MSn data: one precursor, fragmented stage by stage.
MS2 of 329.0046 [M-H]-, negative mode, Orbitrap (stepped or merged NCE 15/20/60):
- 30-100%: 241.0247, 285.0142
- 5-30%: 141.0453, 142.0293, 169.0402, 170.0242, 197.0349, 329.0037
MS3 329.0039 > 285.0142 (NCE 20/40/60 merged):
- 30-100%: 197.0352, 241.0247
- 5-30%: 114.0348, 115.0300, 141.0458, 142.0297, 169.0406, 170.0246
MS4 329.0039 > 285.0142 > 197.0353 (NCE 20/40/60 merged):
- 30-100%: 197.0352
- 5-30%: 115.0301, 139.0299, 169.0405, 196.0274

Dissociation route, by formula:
C14H5N2O8- -(CO2)-> C13H5N2O6- -(C2O4)-> C11H5N2O2-
{"formula": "C14H6N2O8", "class": "Quinolines and derivatives / Pyrroloquinolines", "smiles": "O=C(O)c1cc(C(=O)O)c2c(n1)C(=O)C(=O)c1cc(C(=O)O)[nH]c1-2", "name": "pyrroloquinoline quinone", "reported_from": "Theonella swinhoei"}
